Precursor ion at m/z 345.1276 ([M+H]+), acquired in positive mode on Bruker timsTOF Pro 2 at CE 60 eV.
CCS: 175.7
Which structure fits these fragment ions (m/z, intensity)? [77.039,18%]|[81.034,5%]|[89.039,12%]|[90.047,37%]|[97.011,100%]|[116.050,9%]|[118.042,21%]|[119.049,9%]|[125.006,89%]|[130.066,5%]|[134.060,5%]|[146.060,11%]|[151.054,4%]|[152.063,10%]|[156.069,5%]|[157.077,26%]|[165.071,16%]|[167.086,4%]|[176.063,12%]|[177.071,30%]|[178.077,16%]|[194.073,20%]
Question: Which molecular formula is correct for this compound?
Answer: C18H20N2O3S
Question: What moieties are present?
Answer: amide; primary amine; benzene ring; pyrrolidine
Question: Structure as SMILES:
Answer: NC1CCN(C(=O)c2ccccc2CS(=O)(=O)c2ccccc2)C1
Question: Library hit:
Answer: 1-{2-[(benzenesulfonyl)methyl]benzoyl}pyrrolidin-3-amine
